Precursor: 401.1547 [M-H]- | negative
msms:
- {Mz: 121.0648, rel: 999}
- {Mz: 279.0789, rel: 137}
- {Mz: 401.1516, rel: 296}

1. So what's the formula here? C21H26N2O4S
2. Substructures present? lactam, sulfonamide, benzene ring
3. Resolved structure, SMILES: CCc1ccc(OCCCNS(=O)(=O)c2ccc(C3CNC(=O)C3)cc2)cc1
4. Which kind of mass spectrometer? Orbitrap ID-X
5. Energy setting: NCE 20%
